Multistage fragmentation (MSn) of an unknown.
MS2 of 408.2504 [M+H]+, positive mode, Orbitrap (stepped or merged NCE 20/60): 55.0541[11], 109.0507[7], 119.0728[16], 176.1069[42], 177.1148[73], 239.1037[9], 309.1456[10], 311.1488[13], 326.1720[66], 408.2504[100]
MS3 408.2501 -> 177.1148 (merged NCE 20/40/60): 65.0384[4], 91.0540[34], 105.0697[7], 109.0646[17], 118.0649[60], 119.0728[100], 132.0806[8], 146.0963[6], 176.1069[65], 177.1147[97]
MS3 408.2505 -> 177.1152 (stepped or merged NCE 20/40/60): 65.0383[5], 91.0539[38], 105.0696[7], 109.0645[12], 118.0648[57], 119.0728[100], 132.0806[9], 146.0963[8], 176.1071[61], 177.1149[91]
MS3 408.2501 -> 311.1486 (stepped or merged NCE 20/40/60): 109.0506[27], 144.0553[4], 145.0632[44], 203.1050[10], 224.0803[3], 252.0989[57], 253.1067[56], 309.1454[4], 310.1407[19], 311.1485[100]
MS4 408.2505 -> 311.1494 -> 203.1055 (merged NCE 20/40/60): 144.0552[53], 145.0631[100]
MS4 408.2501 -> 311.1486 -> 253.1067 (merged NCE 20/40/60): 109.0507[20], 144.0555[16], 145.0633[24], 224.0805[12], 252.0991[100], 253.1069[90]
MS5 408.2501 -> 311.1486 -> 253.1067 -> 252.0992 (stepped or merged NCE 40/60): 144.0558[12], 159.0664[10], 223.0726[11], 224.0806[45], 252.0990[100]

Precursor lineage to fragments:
C22H30N7O+ -(C11H15N6)-> C11H15NO+
C22H30N7O+ -(C11H15N6)-> C11H15NO+
C22H30N7O+ -(C7H13)-> C15H17N7O+ -(C3H6O)-> C12H11N7+ -(H)-> C12H10N7+
Formula: C22H29N7O
Class: Oxazinanes / Morpholines
Smiles: c12nc[nH]c1c(NC1CCCCC1)nc(Nc1ccc(N3CCOCC3)cc1C)n2
